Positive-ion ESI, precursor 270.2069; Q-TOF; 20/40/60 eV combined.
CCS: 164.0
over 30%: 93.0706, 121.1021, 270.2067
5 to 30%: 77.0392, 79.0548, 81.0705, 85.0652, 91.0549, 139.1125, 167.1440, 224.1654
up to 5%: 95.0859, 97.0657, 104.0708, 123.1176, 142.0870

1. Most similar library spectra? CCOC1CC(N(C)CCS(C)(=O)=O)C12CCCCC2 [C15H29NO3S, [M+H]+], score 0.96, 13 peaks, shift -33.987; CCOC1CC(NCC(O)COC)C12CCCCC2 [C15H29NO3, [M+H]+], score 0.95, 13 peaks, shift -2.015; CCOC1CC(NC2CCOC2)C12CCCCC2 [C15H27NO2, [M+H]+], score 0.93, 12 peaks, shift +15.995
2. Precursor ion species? [M+H]+
3. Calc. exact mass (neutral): 269.1991
4. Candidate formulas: C15H27NO3 (+2.0 ppm), C13H24FN5 (-7.2 ppm), C8H24FN7O2 (+7.7 ppm)
5. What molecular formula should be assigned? C15H27NO3
6. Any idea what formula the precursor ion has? C15H28NO3+
7. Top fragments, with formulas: 167.1440 C11H19O+; 121.1021 C9H13+; 93.0706 C7H9+
8. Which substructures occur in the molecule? carboxylic acid; tertiary amine
9. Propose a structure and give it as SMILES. CCOC1CC(N(C)CCC(=O)O)C12CCCCC2
